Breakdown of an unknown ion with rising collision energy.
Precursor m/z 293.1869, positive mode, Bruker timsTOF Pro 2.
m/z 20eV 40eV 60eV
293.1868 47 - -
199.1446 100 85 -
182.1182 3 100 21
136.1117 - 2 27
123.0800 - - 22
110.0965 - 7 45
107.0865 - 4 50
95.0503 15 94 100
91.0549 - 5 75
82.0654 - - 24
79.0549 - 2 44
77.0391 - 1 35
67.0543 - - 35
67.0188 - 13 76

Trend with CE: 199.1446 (C10H19N2O2+) dominant early, 95.0503 (C6H7O+) dominant late.
Ionized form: [M+H]+
Assign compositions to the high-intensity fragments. 199.1446 C10H19N2O2+, 182.1182 C10H16NO2+, 136.1117 C9H14N+, 123.0800 C8H11O+, 110.0965 C7H12N+, 107.0865 C8H11+, 95.0503 C6H7O+, 91.0549 C7H7+
From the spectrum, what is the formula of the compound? C16H24N2O3
Structure, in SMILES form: NC(=O)C1CCOC1C1CCN(C(=O)C=C2CCC2)CC1
